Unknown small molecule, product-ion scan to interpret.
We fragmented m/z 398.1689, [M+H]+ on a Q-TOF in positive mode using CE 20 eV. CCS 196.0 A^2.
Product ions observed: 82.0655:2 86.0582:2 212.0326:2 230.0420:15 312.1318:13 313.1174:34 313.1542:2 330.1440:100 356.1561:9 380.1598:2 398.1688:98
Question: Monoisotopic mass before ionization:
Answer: 397.1613
Question: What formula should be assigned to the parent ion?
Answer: C19H23F3N3O3+
Question: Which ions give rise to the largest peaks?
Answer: 356.1561 C17H21F3N3O2+; 330.1440 C15H19F3N3O2+; 313.1174 C15H16F3N2O2+; 312.1318 C15H17F3N3O+; 230.0420 C10H7F3NO2+
Question: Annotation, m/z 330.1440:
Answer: C15H19F3N3O2+
Question: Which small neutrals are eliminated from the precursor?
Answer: C2H2O (ketene) to 356.1561
Question: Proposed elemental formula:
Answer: C19H22F3N3O3
Question: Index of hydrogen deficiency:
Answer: 9
Question: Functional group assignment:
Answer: amide; benzene ring; piperidine; trifluoromethyl
Question: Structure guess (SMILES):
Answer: CC(=O)Nc1cc(C(=O)N2CCC(NC(=O)C3CC3)CC2)cc(C(F)(F)F)c1
